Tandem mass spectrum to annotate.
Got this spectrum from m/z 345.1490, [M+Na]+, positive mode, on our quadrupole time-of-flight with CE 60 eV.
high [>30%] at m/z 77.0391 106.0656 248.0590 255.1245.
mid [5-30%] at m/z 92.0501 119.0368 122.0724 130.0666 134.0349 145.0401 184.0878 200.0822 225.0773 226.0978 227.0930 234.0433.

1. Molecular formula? C16H20F2N4O
2. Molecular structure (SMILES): Cc1ccn2cc(C(=O)NC3CCN(CC(F)F)CC3)nc2c1
